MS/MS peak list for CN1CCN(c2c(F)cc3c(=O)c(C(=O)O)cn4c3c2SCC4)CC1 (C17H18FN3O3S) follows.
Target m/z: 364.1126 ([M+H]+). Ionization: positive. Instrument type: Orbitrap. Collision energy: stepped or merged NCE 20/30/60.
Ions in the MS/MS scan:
big peaks [over 30%]: [235.0335 / 263.0645 / 320.1226 / 364.1120]
mid-size peaks [5 to 30%]: [58.0650 / 70.0650 / 187.0324 / 194.0069 / 202.0537 / 207.0387 / 215.0274 / 221.0183]
small peaks [up to 5%]: [42.0338 / 56.0494 / 72.0806 / 146.0058 / 166.0121 / 249.0490 / 303.0837 / 318.1068]
